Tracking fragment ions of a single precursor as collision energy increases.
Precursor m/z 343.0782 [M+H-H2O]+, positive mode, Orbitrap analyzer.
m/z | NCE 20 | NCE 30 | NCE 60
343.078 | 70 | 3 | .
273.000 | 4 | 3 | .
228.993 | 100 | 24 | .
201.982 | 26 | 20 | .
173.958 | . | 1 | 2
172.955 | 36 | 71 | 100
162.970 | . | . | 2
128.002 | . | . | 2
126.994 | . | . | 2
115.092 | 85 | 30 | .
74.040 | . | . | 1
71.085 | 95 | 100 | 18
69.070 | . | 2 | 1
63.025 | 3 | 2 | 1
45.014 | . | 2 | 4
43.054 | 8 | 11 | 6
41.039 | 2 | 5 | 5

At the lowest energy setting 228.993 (C9H7Cl2N2O+) is the base peak; at the highest, 172.955 (C7H3Cl2O+) is.
- MolecularFormula: C14H19BCl2N2O4
- SMILES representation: CC(C)CC(NC(=O)CNC(=O)c1cc(Cl)ccc1Cl)B(O)O
- Compound: Ixazomib
